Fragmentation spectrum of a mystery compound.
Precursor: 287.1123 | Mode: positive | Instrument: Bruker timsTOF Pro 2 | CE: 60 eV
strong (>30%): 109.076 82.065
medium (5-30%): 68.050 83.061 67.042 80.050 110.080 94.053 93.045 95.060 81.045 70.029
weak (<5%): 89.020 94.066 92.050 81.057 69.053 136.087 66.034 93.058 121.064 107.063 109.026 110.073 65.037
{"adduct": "[M+H]+", "neutral_mass": "286.1041", "precursor_ion": "C12H14F3N4O+", "fragments": "109.076 C6H9N2+; 95.060 C5H7N2+; 94.053 C5H6N2+; 93.045 C5H5N2+; 89.020 C4H3F2+; 83.061 C4H7N2+; 81.045 C4H5N2+; 80.050 C5H6N+", "formula": "C12H13F3N4O", "rdbe": "7", "groups": "pyrazole, trifluoromethyl", "smiles": "CC(c1cnn(C)c1)c1nc(C2(C(F)(F)F)CC2)no1", "name": "5-[1-(1-methyl-1H-pyrazol-4-yl)ethyl]-3-[1-(trifluoromethyl)cyclopropyl]-1,2,4-oxadiazole"}
